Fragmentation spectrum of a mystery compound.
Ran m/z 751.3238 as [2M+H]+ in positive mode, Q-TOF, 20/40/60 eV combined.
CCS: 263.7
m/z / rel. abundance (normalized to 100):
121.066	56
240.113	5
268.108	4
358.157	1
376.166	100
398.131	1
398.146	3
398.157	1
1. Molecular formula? C22H21N3O3
2. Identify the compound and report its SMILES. COc1ccc(CN2CCC(NC(=O)c3nccc4ccccc34)C2=O)cc1
